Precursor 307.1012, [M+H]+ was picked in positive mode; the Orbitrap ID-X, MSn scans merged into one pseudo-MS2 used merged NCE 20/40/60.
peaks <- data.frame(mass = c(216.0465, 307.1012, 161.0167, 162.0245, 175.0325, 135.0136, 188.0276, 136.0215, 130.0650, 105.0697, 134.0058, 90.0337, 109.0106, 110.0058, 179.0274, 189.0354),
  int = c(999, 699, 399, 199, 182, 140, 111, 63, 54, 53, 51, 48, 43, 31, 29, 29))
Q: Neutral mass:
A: 306.0939
Q: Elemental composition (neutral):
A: C17H14N4S
Q: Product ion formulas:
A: 216.0465 C10H8N4S+; 105.0697 C8H9+
Q: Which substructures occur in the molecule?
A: benzene ring, thiophene, pyrimidine
Q: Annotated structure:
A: c1ccc(CCc2nc3nccc(-c4ccsc4)n3n2)cc1
Q: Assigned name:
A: EiM08-30574
